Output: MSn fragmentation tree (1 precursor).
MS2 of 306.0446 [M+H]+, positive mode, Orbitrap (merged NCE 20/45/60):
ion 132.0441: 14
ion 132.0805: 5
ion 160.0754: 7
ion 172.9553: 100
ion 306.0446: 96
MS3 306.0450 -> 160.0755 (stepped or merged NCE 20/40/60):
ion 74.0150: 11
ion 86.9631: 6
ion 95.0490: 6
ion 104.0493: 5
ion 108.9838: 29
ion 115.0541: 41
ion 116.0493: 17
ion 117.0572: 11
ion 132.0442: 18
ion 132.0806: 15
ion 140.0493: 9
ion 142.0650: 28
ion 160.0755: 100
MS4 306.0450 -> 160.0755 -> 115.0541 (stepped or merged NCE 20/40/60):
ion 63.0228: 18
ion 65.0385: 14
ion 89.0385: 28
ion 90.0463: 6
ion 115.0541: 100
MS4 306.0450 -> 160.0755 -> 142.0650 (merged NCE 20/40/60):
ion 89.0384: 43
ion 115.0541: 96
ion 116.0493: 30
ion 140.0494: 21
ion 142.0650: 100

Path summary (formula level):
C16H14Cl2NO+ -(C6H4Cl2)-> C10H10NO+ -(CH3NO)-> C9H7+
C16H14Cl2NO+ -(C6H4Cl2)-> C10H10NO+ -(H2O)-> C10H8N+
What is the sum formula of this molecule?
C16H13Cl2NO
Suggested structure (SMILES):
O=C(c1c(Cl)cccc1Cl)N1CCCc2ccccc21
